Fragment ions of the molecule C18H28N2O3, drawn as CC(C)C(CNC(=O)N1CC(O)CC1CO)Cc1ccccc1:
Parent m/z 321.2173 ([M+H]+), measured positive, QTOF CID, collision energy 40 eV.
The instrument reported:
# over 30%
118.087 [C5H12NO2+] 100.076 [C5H10NO+] 82.066 [C5H8N+]
# 5 to 30%
91.055 [C7H7+] 105.071 [C8H9+] 80.050 [C5H6N+]
# up to 5%
117.071 [C9H9+]
CCS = 177.4
